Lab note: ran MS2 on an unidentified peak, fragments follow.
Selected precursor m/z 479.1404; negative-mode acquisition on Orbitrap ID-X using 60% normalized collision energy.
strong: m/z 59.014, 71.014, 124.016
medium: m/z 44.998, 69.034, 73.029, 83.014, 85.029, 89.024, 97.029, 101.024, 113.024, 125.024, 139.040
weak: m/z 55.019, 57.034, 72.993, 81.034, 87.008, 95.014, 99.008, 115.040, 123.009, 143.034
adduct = [M+HCOO]-
neutral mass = 434.1424
diagnostic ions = 59.014 = acetate or sugar cross-ring ion
formula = C18H26O12
name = 2-(4-Hydroxy-3-methoxyphenoxy)-6-[(3,4,5-trihydroxyoxan-2-yl)oxymethyl]oxane-3,4,5-triol
smiles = COc1cc(OC2OC(COC3OCC(O)C(O)C3O)C(O)C(O)C2O)ccc1O
